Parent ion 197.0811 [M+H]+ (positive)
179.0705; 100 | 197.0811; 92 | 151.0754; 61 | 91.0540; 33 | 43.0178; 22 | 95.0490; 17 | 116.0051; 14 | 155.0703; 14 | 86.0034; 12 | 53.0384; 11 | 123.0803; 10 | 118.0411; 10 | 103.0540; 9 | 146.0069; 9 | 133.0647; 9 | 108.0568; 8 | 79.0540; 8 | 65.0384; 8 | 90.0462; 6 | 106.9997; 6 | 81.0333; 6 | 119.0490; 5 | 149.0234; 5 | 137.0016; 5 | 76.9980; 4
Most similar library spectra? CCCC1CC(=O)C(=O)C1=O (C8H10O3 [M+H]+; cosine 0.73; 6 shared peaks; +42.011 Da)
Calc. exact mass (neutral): 196.0736
What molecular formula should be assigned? C10H12O4
Is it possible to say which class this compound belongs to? Organooxygen compounds / Carbonyl compounds
What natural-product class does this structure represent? Polyketides; Phloroglucinols; Acyl phloroglucinols
functional_groups: ketone, phenol, methoxy, benzene ring
Canonical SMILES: COc1cc(O)c(C(C)=O)c(OC)c1
Which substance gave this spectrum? Xanthoxylin
Which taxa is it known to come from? Croton nepetifolius, Sebastiania schottiana, among others
MS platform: Orbitrap ID-X
CE: stepped or merged NCE 20/30/60
